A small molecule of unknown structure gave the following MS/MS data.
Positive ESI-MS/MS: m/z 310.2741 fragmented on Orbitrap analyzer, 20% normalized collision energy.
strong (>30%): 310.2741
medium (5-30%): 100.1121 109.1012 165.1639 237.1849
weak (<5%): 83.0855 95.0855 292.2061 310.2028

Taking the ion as [M+H]+, the neutral mass is 310.2741 - 1.0073 = 309.2668 Da.
There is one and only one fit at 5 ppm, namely C19H35NO2 (error +0.1 ppm, RDBE 3).
With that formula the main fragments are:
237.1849 C15H25O2+, loss of diethylamine (C4H11N)
165.1639 C12H21+, loss of C7H15NO2
109.1012 C8H13+, loss of C11H23NO2
100.1121 C6H14N+, loss of C13H22O2
83.0855 C6H11+, loss of C13H25NO2
Proposed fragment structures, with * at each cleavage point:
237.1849 *CCOC(=O)C1(C2CCCCC2)CCCCC1
165.1639 *C1(C2CCCCC2)CCCCC1
100.1121 *CCN(CC)CC
83.0855 *C1CCCCC1
Conclusion: dicyclomine, C19H35NO2, CCN(CC)CCOC(=O)C1(C2CCCCC2)CCCCC1.
